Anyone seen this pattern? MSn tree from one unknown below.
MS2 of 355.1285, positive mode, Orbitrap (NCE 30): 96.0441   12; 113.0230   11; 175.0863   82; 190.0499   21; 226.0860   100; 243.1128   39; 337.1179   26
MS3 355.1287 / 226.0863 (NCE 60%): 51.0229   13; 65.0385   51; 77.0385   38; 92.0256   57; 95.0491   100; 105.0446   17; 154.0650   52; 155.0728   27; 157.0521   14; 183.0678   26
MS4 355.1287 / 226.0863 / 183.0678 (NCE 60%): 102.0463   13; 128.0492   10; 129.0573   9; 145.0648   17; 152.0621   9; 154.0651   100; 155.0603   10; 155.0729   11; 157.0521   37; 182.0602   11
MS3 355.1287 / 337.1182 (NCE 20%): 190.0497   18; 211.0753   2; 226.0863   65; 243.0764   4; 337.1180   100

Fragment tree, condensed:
C19H19N2O5+, minus C5H7NO3 gives C14H12NO2+, minus C2H3O gives C12H9NO+
C19H19N2O5+, minus H2O gives C19H17N2O4+
adduct: [M+H]+
formula: C19H18N2O5
smiles: COc1ccc(C2=NN(C(=O)C3CC3C(=O)O)C(c3ccco3)C2)cc1
